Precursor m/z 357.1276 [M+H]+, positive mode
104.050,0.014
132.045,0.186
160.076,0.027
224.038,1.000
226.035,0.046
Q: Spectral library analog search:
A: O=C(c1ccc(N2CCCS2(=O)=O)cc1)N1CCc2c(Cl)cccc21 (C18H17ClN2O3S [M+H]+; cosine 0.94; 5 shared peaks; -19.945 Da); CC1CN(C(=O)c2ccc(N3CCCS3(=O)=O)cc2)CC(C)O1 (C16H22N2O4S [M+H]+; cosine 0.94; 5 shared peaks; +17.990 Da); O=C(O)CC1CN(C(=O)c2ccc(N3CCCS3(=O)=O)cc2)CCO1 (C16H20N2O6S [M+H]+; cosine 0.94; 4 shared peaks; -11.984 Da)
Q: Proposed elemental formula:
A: C19H20N2O3S
Q: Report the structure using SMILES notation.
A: c1cc(C(=O)N2c3ccccc3CC2C)ccc1N1CCCS1(=O)=O
Q: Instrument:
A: Bruker timsTOF Pro 2
Q: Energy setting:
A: 40 eV
Q: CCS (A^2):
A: 187.3
